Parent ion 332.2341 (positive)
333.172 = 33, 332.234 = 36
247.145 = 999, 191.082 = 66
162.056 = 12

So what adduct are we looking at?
[M+H]+
Which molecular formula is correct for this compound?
C19H29N3O2
Product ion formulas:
247.145 C14H19N2O2+, 191.082 C10H11N2O2+
IHD?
7
Identify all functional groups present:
amide; pyrrolidine
Write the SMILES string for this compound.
O=C(c1c(C)cn(C)c1CC(=O)N1CCCC1C)N1CCCC1C
Instrument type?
Bruker timsTOF Pro 2
Which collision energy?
20 eV
Collision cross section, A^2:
183.2
